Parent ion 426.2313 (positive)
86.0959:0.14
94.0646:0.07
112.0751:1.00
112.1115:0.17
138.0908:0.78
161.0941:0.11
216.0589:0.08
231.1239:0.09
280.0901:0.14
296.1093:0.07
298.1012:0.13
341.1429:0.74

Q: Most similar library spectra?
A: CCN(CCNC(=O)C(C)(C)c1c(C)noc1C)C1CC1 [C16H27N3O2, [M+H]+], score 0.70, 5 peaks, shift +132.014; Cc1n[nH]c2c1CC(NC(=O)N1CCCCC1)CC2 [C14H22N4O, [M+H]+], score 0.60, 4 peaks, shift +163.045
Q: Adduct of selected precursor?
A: [M+H]+
Q: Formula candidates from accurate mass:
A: C22H33ClFN3O2 (-1.2 ppm), C23H31N5OS (-2.1 ppm), C14H30F2N9O2P (+2.8 ppm), C23H28FN5O2 (+3.1 ppm), C18H34F2N3O4P (-3.5 ppm); 37 CHNOPSFCl formulas within 5 ppm
Q: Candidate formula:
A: C23H31N5OS
Q: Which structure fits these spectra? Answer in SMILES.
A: O=C(NCCN1CCCCC1)C1CCN(c2nccnc2Sc2ccccc2)CC1
Q: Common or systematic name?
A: 1-[3-(PHENYLSULFANYL)PYRAZIN-2-YL]-N-[2-(PIPERIDIN-1-YL)ETHYL]PIPERIDINE-4-CARBOXAMIDE
Q: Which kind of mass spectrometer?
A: Orbitrap ID-X
Q: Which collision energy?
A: 45% (normalized)
